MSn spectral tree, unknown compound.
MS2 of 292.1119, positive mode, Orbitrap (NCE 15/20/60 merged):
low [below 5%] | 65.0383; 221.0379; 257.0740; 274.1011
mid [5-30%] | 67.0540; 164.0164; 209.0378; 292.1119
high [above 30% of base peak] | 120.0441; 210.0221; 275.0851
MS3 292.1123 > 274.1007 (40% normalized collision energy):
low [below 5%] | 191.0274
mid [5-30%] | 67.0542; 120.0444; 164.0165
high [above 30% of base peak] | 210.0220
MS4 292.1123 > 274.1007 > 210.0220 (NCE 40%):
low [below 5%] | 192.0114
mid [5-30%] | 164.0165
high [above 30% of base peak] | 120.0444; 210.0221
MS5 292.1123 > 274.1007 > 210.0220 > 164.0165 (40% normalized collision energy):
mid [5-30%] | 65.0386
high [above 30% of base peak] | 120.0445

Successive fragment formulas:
C14H18N3O2S+ -(H2O)-> C14H16N3OS+
ADDUCT	[M+H]+
FORMULA	C14H17N3O2S
SMILES	Cc1ccc(-c2nc(C(=O)NCC(N)C3CC3)cs2)o1
NAME	N-(2-amino-2-cyclopropylethyl)-2-(5-methylfuran-2-yl)-1,3-thiazole-4-carboxamide
